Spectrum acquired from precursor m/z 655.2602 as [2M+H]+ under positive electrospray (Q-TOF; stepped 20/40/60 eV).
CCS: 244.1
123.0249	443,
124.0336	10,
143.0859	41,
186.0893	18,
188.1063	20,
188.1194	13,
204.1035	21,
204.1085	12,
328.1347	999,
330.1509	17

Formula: C19H18FNO3
Deduce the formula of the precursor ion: C38H37F2N2O6+
Identify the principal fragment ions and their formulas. 328.1347 C19H19FNO3+, 143.0859 C11H11+
Unsaturation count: 11
Identify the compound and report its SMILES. O=C(O)c1ccccc1C1CCN(C(=O)c2ccc(F)cc2)CC1
